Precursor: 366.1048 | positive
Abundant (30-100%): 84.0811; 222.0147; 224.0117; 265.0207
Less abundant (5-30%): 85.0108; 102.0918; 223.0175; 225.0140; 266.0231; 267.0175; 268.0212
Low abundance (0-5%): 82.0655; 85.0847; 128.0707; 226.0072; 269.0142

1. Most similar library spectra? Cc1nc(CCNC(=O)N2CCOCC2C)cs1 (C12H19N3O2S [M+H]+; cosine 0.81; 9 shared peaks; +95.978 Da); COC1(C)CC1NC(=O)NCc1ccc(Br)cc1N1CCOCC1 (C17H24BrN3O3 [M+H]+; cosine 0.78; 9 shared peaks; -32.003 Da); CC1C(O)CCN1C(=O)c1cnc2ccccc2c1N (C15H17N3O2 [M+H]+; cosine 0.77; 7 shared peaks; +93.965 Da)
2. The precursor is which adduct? [M+H]+
3. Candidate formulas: C17H20ClN3O2S (+2.9 ppm), C16H22Cl2FNO3 (+4.0 ppm), C15H22ClFNO4P (+4.4 ppm), C14H18ClF2N3O4 (+5.8 ppm); 117 CHNOPSFCl formulas within 10 ppm
4. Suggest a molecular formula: C17H20ClN3O2S
5. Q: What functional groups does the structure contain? alcohol, urea, benzene ring, pyrrolidine, thiazole, aryl chloride
6. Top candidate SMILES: CC1(O)CCN(C(=O)NCCc2csc(-c3ccc(Cl)cc3)n2)C1
7. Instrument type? Bruker timsTOF Pro 2
8. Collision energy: 40 eV
9. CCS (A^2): 187.4
